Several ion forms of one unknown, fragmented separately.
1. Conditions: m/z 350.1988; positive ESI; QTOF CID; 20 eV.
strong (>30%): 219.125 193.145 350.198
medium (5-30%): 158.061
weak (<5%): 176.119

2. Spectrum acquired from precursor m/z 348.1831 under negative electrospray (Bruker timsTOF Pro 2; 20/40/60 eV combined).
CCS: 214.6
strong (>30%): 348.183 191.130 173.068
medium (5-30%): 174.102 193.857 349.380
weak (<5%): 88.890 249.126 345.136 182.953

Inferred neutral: 349.1915 from 350.1988 as [M+H]+, 349.1904 from 348.1831 as [M-H]-
1. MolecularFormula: C20H23N5O
2. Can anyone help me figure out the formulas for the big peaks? from the [M+H]+ precursor, 219.125 C11H15N4O+, 193.145 C10H17N4+, 158.061 C10H8NO+
3. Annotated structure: n1c(C2CCN(C(=O)c3cc4ccc(C)cc4[nH]3)CC2)n[nH]c1C1CC1
